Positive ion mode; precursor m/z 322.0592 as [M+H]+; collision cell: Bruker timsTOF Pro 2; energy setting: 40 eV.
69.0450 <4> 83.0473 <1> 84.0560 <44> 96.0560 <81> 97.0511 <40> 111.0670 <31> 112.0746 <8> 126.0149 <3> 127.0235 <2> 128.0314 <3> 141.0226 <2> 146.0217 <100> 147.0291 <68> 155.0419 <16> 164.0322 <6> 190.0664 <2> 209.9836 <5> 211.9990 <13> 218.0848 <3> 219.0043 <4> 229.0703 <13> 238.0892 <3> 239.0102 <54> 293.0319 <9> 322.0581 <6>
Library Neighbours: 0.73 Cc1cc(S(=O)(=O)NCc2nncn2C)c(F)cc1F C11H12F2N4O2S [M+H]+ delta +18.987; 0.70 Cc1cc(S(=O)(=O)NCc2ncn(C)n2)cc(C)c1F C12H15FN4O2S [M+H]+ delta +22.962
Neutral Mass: 321.0507
Candidate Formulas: C13H12FN5S2 (+0.3 ppm), C9H13Cl2N7O2 (+3.6 ppm), C10H10F3N5O2S (+3.7 ppm), C9H12FN5O5S (-7.5 ppm); 78 CHNOPSFCl formulas within 10 ppm
Formula: C10H10F3N5O2S
Fragments: 239.0102 C7H6F3N2O2S+, 146.0217 C6H3F3N+, 96.0560 C4H6N3+
Groups: sulfonamide, pyridine, trifluoromethyl
Smiles: Cn1cnnc1CNS(=O)(=O)c1ccc(C(F)(F)F)nc1
